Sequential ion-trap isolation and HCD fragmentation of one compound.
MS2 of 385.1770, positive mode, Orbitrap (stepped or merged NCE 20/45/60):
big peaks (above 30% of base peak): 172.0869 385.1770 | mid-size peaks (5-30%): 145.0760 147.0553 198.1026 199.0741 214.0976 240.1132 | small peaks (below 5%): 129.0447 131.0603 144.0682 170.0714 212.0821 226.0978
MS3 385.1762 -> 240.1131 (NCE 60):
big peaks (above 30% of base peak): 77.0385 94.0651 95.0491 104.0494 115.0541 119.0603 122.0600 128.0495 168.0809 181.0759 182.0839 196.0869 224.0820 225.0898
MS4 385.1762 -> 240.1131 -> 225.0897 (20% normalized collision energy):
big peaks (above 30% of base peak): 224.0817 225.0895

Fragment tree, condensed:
C22H21N6O+ -(C8H7N3)-> C14H14N3O+ -(CH3)-> C13H11N3O+
Q: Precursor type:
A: [M+H]+
Q: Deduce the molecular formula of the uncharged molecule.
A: C22H20N6O
Q: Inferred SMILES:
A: O=c1cc(N2CCN(c3cnc4ccccc4n3)CC2)c(-c2ccccc2)n[nH]1
